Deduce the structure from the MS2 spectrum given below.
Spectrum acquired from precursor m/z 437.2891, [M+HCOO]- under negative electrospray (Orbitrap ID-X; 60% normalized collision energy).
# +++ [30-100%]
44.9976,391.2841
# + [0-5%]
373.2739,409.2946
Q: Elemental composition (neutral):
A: C24H40O4
Q: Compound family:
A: Bile acids, alcohols and derivatives
Q: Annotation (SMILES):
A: C(CC(=O)O)C(C)C1CCC2C3C(O)CC4CC(O)CCC4(C)C3CCC12C
